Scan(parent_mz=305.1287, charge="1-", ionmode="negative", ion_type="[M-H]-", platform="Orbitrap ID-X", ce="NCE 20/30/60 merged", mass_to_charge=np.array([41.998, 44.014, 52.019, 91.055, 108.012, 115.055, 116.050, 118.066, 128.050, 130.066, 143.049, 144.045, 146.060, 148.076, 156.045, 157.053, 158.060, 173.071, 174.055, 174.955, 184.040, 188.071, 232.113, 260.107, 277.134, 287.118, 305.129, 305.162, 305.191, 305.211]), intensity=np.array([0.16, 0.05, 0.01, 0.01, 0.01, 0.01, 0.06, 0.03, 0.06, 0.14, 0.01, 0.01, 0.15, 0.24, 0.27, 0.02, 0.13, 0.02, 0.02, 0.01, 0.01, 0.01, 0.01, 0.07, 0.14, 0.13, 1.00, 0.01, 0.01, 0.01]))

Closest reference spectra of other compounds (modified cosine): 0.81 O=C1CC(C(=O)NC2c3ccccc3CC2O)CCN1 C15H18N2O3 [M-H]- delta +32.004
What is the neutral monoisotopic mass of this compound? 306.1368
Formula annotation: C19H18N2O2
Q: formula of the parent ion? C19H17N2O2-
Major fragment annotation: 156.045 C10H6NO-; 148.076 C9H10NO-; 41.998 CNO-
What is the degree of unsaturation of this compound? 12
